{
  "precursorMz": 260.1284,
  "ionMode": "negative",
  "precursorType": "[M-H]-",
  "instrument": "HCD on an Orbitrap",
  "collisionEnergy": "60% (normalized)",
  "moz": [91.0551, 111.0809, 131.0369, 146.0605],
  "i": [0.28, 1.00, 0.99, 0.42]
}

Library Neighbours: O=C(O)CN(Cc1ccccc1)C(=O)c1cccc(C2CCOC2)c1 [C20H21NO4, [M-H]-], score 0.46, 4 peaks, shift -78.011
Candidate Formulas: C10H20ClN5O (+0.1 ppm), C9H20N5O2P (+0.8 ppm), C8H16FN7O2 (+2.8 ppm), C15H19NO3 (-3.1 ppm); 6 CHNOPSFCl formulas within 5 ppm
Formula: C15H19NO3
Rdbe: 7
Smiles: c1(C2(C(=O)N(C)CC(=O)O)CCCC2)ccccc1
